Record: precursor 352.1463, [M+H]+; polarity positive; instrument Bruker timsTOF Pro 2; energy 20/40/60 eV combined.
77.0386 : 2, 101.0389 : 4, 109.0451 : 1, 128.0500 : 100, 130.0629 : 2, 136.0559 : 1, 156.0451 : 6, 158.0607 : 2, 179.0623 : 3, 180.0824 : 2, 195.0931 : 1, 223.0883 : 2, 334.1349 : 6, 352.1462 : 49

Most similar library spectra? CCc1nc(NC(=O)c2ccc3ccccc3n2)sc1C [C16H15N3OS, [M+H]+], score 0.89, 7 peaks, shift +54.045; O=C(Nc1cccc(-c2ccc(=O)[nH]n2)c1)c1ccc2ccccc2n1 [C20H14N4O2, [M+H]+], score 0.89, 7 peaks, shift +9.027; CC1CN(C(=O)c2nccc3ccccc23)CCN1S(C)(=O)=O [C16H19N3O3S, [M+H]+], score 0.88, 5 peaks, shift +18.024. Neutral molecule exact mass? 351.1383. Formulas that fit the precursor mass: C20H18FN3O2 (+2.0 ppm), C12H19F6N3O2 (+2.5 ppm), C12H23ClFN7S (-5.1 ppm); 68 CHNOPSFCl formulas within 10 ppm. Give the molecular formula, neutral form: C20H18FN3O2. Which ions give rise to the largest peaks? 334.1349 C20H17FN3O+; 179.0623 C9H8FN2O+; 128.0500 C9H6N+. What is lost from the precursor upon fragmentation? H2O (water) to 334.1349. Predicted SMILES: O=C(Nc1cc(F)cc(N2CCOCC2)c1)c1ccc2ccccc2n1.
